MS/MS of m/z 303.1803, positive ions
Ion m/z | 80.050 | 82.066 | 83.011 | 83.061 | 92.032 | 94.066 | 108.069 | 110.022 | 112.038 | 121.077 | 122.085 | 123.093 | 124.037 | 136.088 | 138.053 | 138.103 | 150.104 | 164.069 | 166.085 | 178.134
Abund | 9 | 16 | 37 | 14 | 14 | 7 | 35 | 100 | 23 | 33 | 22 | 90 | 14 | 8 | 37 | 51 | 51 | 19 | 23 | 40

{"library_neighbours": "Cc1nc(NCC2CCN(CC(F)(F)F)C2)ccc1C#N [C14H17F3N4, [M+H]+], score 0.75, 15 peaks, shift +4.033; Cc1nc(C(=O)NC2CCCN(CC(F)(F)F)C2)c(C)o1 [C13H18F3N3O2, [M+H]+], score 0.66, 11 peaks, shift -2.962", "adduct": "[M+H]+", "neutral_mass": "302.1718", "candidate_formulas": "C16H30OS2 (-2.6 ppm), C14H21F3N4 (+3.9 ppm), C11H25F3N4S (-7.2 ppm), C14H27N2O3P (-9.6 ppm), C9H24F2N6OS (+9.9 ppm); 20 CHNOPSFCl formulas within 10 ppm", "formula": "C14H21F3N4", "fragments": "150.104 C8H12N3+; 123.093 C7H11N2+; 110.022 C3H3F3N+", "smiles": "CCc1nc(C)cc(NCC2CCN(CC(F)(F)F)C2)n1", "instrument": "Bruker timsTOF Pro 2", "collision_energy": "60 eV"}
